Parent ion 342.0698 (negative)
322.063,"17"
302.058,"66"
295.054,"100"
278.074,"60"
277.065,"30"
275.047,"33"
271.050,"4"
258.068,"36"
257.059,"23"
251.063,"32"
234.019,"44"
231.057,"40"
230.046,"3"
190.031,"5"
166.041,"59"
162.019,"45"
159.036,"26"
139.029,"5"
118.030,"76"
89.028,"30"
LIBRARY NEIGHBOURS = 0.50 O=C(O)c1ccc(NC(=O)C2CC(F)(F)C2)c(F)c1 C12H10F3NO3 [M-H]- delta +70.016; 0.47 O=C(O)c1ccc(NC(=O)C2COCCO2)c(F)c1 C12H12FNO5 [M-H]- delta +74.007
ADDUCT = [M-H]-
FORMULA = C17H11F2N3O3
GROUPS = carboxylic acid, amide, benzene ring, pyrazole, aryl fluoride
SMILES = N(C(=O)c1ccc(-n2cccn2)c(F)c1)c1cc(C(=O)O)ccc1F
INSTRUMENT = Bruker timsTOF Pro 2
COLLISION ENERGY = 40 eV
CCS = 177.7
